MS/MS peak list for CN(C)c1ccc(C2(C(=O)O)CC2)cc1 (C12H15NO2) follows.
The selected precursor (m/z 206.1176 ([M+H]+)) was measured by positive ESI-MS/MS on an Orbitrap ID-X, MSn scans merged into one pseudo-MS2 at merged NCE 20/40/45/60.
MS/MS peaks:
95.0490 6
103.0541 9 C8H7+
115.0541 6 C9H7+
117.0571 8 C8H7N+
118.0649 12 C8H8N+
130.0650 32 C9H8N+
131.0728 21 C9H9N+
144.0806 13 C10H10N+
145.0884 9 C10H11N+
146.0961 95 C10H12N+
191.0940 16 C11H13NO2+
206.1177 100 C12H16NO2+
